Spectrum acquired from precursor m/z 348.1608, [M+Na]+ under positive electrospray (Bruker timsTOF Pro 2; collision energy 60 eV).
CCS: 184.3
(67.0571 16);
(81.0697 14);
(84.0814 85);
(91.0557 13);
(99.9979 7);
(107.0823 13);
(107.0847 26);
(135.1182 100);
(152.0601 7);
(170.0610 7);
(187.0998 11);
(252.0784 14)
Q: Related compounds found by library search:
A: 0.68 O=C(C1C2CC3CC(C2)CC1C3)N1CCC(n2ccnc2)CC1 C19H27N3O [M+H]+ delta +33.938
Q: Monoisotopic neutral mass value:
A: 325.1712
Q: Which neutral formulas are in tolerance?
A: C17H27NO3S (+1.3 ppm), C10H21F6N5 (+4.5 ppm), C17H24FNO4 (+8.1 ppm); 26 CHNOPSFCl formulas within 10 ppm
Q: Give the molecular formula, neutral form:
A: C17H27NO3S
Q: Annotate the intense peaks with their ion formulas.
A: 135.1182 C10H15+; 107.0847 C8H11+; 99.9979 C4H4OS+; 84.0814 C5H10N+; 81.0697 C6H9+
Q: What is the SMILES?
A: CS(=O)(=O)CC1(CNC(=O)C2C3CC4CC(C3)CC2C4)CC1
